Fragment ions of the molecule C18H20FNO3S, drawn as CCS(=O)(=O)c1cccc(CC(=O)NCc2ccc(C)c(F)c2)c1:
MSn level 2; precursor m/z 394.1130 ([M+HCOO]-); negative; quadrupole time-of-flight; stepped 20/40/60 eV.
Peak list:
90.047, 0.05 <C7H6->; 93.002, 0.11 <C2H5O2S->; 154.010, 0.39; 183.048, 1.00 <C9H11O2S->; 348.108, 0.38 <C18H19FNO3S->
